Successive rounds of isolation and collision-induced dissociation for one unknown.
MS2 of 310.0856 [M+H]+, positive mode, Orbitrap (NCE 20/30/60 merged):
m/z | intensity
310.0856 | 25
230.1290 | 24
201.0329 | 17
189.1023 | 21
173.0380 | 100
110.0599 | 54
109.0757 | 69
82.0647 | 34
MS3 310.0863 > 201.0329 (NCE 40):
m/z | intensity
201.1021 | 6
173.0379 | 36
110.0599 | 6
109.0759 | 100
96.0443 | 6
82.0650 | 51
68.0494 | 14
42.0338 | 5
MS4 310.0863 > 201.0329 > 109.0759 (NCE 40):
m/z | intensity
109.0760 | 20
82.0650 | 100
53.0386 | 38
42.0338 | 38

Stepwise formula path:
C13H16N3O4S+ -(C6H7NO)-> C7H9N2O3S+ -(CO3S)-> C6H9N2+
{"formula": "C13H15N3O4S", "smiles": "C1(CC(=O)Nc2cccc(O)c2)=C(C)NS(=O)(=O)N=C1C"}
